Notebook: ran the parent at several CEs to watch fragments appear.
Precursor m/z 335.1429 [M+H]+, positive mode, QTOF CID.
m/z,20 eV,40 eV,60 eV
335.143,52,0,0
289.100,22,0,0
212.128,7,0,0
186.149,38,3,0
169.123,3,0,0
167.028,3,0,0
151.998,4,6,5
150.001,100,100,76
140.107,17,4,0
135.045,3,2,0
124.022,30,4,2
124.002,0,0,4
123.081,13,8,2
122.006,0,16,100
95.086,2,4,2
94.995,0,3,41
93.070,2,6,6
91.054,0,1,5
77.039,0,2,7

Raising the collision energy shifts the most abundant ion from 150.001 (C7H4NOS+) to 122.006 (C6H4NS+).
fragments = 289.100 C15H17N2O2S+, 186.149 C10H20NO2+, 150.001 C7H4NOS+, 140.107 C8H14NO+, 124.022 C6H6NS+, 123.081 C8H11O+, 122.006 C6H4NS+
formula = C17H22N2O3S
smiles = c1(C(=O)NC2CC(OCC)C23CCOCC3)cc2sccc2[nH]1
